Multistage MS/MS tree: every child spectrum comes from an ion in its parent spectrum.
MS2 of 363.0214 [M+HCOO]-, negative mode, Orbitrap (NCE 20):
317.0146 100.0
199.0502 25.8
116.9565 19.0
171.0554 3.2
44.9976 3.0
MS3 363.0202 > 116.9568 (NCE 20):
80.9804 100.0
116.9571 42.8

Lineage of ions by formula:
C16H12ClN2O4S- -(C12H10N2O4)-> C4H2ClS-
Proposed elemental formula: C15H11ClN2O2S. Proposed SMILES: O=C(NCc1cncc(-c2ccoc2)c1)c1ccc(Cl)s1.
